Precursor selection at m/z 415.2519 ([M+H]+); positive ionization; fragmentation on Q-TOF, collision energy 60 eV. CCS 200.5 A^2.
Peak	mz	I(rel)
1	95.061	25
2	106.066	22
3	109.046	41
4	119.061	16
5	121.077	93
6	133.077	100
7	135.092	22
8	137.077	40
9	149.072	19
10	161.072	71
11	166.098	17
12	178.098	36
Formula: C23H31FN4O2
Smiles: Cn1cc(C2C(CNC(=O)C(C)(C)c3cccc(F)c3)CC(=O)N2C(C)(C)C)cn1
